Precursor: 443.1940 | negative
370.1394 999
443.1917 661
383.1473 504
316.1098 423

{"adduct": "[M-H]-", "formula": "C22H28N4O6", "smiles": "O=C1c2c(O)ccc(O)c2C(=O)c2c(NCCNCCO)ccc(NCCNCCO)c21", "name": "mitoxantrone", "instrument": "Orbitrap ID-X", "collision_energy": "NCE 20%"}
